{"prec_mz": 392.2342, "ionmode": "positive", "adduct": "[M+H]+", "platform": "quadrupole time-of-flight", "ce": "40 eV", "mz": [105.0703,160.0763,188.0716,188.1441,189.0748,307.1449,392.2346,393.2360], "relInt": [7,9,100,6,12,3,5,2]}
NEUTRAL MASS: 391.2260
PRECURSOR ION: C24H30N3O2+
FRAGMENTS: 307.1449 C19H19N2O2+; 188.1441 C13H18N+; 188.0716 C11H10NO2+; 160.0763 C10H10NO+; 105.0703 C8H9+
NEUTRAL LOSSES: C5H11N (piperidine) to 307.1449
FORMULA: C24H29N3O2
RDBE: 12
GROUPS: amide, lactam, tertiary amine, benzene ring, piperidine
SMILES: O=C(NCc1ccccc1CN1CCCCC1)c1cccc(N2CCCC2=O)c1
